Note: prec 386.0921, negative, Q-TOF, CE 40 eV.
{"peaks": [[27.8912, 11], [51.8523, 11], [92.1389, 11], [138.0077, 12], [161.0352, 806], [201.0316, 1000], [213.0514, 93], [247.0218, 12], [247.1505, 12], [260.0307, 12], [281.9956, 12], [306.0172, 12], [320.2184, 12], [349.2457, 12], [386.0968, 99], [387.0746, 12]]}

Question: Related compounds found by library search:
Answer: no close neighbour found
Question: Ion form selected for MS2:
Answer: [M-H]-
Question: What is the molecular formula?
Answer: C19H18ClN3O4
Question: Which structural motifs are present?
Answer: amide; alcohol; benzene ring; pyrimidine; aryl chloride
Question: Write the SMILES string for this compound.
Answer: O=C(Cn1c(=O)[nH]c(=O)c2ccccc21)N(CCO)Cc1ccc(Cl)cc1
Question: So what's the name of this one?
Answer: N-[(4-chlorophenyl)methyl]-2-(2,4-dioxo-1,2,3,4-tetrahydroquinazolin-1-yl)-N-(2-hydroxyethyl)acetamide
